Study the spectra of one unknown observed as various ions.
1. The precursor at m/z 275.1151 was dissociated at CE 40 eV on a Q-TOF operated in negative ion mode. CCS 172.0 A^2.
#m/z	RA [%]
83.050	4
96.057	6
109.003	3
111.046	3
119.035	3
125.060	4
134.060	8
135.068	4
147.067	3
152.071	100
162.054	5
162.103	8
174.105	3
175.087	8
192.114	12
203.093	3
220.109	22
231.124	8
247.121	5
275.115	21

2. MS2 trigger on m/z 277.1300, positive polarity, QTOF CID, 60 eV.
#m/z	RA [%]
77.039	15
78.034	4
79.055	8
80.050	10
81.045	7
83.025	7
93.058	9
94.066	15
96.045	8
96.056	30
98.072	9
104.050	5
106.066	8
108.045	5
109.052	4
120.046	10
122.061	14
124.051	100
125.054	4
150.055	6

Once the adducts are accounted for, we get 276.1224 from 275.1151 as [M-H]-; 276.1227 from 277.1300 as [M+H]+.
FORMULA: C13H16N4O3
FRAGMENTS: from the [M-H]- precursor, 247.121 C12H15N4O2-, 231.124 C12H15N4O-, 152.071 C8H10NO2-, 134.060 C8H8NO-, 96.057 C4H6N3-
SMILES: Cn1nccc1NC(=O)c1coc(C2CCOCC2)n1
